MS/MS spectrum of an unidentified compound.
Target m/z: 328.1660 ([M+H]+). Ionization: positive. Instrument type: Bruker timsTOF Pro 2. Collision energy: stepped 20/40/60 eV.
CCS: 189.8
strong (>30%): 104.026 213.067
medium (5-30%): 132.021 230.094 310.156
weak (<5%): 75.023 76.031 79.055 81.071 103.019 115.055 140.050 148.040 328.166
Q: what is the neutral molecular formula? C18H21N3O3. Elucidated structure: O=C(NCC1(CO)CCC1)c1ccc(-c2nc(C3CC3)no2)cc1. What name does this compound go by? 4-(3-cyclopropyl-1,2,4-oxadiazol-5-yl)-N-{[1-(hydroxymethyl)cyclobutyl]methyl}benzamide.
